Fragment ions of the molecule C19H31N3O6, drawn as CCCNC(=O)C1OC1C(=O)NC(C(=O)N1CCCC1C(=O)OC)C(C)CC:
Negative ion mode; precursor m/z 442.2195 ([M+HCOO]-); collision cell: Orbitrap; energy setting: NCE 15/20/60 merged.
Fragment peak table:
44.9977 / 313 (CHO2-) | 82.0658 / 78 (C5H8N-) | 114.0554 / 149 (C5H8NO2-) | 152.0587 / 65 (C7H8N2O2-) | 154.0503 / 195 (C7H8NO3-) | 167.0456 / 47 |
207.1126 / 93 (C11H15N2O2-) | 209.1289 / 94 (C11H17N2O2-) | 249.1234 / 240 (C13H17N2O3-) | 251.1394 / 72 (C13H19N2O3-) | 279.1327 / 46 | 346.1762 / 69 (C18H24N3O4-) |
364.1860 / 999 (C18H26N3O5-)
